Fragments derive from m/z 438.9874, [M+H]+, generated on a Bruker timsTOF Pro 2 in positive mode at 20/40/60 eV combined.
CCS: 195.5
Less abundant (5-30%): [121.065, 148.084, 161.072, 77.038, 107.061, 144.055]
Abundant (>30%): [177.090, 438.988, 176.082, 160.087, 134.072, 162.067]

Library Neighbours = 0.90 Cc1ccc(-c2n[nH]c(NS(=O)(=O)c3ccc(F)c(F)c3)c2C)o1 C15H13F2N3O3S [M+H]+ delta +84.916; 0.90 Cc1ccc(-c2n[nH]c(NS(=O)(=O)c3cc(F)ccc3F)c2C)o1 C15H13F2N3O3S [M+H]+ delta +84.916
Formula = C16H12BrFN4O3S
Fragments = 176.082 C9H10N3O+, 162.067 C8H8N3O+, 160.087 C9H10N3+, 144.055 C8H6N3+, 134.072 C7H8N3+, 77.038 C6H5+
Diagnostic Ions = 77.038 = phenyl
Name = 5-bromo-4-cyano-2-fluoro-N-[4-methyl-3-(5-methylfuran-2-yl)-1H-pyrazol-5-yl]benzene-1-sulfonamide
Smiles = Cc1ccc(-c2n[nH]c(NS(=O)(=O)c3cc(Br)c(C#N)cc3F)c2C)o1
